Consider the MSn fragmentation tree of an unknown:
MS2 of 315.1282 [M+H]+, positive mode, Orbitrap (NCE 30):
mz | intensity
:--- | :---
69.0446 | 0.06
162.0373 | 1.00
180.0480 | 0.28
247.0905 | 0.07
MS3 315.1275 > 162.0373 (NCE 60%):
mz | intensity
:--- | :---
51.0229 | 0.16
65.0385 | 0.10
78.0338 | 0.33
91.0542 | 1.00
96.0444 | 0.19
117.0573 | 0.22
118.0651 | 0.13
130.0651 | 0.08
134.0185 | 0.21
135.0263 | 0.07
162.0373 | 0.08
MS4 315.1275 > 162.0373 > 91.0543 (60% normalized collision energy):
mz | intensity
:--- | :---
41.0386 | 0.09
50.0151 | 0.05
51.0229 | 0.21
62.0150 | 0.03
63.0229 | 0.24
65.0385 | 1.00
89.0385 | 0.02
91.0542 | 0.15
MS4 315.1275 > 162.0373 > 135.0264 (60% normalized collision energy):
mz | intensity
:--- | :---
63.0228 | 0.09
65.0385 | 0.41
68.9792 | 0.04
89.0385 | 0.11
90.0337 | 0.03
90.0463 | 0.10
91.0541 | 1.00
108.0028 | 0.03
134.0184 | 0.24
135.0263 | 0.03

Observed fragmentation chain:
C16H19N4OS+ -(C7H11N3O)-> C9H8NS+ -(CHN)-> C8H7S+
formula: C16H18N4OS
name: EiM08-39310
smiles: O=C(CC(c1ccsc1)n1cccc1)NCCn1ccnc1
